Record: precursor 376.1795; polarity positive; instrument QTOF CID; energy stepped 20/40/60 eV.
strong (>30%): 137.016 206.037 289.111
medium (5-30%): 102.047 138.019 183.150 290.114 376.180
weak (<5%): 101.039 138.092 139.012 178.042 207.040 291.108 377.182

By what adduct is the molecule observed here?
[M+H]+
Molecule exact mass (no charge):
375.1714
Which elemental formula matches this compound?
C20H26ClN3O2
Note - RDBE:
9
Predicted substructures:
amide; tertiary amine; benzene ring; piperidine; aryl chloride
Which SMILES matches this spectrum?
CCNC(=O)CC1CCCCN1Cc1nc(C)c(-c2ccc(Cl)cc2)o1
